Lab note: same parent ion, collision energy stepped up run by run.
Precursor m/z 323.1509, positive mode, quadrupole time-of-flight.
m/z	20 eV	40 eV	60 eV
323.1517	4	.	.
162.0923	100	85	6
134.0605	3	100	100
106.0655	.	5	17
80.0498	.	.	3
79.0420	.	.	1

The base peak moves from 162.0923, C10H12NO+, at the lowest energy to 134.0605, C8H8NO+, at the highest.
adduct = [M+H]+
fragments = 162.0923 C10H12NO+, 134.0605 C8H8NO+, 106.0655 C7H8N+
formula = C18H18N4O2
smiles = n1ccc(C2OCCCC2NC(=O)c2cccc3[nH]ncc23)cc1
